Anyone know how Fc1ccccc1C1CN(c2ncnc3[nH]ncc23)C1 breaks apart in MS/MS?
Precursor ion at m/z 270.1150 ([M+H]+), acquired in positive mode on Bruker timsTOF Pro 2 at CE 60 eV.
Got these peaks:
over 30% at m/z 83.030 109.045 119.036 148.062.
5 to 30% at m/z 93.045 115.055 121.051 133.046.
